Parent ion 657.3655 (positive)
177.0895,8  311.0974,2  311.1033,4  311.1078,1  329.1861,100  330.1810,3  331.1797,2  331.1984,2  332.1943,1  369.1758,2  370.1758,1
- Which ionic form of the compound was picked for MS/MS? [2M+H]+
- Exact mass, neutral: 328.1787
- Formula: C19H24N2O3
- Propose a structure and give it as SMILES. COc1cc(CNCc2noc3c2CCCC3)c2c(c1)CC(C)O2
- Instrument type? Bruker timsTOF Pro 2
- Which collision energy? 20 eV
- Collision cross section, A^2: 253.5
